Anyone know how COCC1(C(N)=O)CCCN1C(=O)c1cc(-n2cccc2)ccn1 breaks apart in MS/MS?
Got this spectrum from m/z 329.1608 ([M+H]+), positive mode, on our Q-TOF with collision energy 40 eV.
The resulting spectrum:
+++ 30-100%: 143.0611
++ 5-30%: 284.1402, 171.0559, 161.0716, 269.1164, 252.1138, 116.0502
+ 0-5%: 224.1191
